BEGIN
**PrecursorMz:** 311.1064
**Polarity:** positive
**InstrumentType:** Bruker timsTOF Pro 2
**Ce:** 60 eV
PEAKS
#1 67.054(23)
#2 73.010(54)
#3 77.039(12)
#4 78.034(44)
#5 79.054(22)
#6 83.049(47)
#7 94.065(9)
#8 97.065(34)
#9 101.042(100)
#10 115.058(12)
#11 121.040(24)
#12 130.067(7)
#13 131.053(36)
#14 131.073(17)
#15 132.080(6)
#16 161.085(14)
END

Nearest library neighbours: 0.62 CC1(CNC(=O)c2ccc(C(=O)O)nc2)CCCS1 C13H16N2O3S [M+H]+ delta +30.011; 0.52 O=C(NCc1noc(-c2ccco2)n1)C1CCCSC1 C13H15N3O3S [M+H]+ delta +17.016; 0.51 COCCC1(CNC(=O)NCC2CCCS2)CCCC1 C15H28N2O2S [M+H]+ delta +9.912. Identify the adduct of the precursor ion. [M+H]+. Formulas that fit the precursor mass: C22H14O2 (-0.8 ppm), C14H18N2O4S (+1.3 ppm), C14H16ClFN4O (-1.8 ppm), C12H15FN6OS (-6.7 ppm), C18H10N6 (+7.8 ppm); 56 CHNOPSFCl formulas within 10 ppm. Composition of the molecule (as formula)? C14H18N2O4S. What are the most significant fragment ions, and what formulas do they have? 131.053 C6H11OS+; 121.040 C6H5N2O+; 101.042 C5H9S+; 97.065 C6H9O+; 83.049 C5H7O+; 78.034 C5H4N+; 73.010 C3H5S+; 67.054 C5H7+. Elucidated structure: CSC1(CNC(=O)c2ccc(C(=O)O)nc2)CCOCC1.
